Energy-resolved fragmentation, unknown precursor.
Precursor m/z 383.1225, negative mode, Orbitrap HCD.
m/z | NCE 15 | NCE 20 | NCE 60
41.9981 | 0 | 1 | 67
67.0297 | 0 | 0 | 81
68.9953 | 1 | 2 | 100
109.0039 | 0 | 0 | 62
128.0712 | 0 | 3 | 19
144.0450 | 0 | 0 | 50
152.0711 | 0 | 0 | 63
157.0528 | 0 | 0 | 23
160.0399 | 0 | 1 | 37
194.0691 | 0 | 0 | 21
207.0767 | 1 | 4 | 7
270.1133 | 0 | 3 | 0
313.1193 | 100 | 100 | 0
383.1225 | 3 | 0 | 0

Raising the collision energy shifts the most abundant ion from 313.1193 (C17H17N2O4-) to 68.9953 (CF3-).
1. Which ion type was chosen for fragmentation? [M-H]-
2. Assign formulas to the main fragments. 313.1193 C17H17N2O4-, 194.0691 C9H10N2O3-, 160.0399 C9H6NO2-, 152.0711 C8H10NO2-, 144.0450 C9H6NO-, 109.0039 C4HN2O2-, 68.9953 CF3-, 67.0297 C3H3N2-
3. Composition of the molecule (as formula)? C18H19F3N2O4
4. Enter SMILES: O=C(NCC(O)(c1ccccc1)C(F)(F)F)c1coc(C2CCOCC2)n1
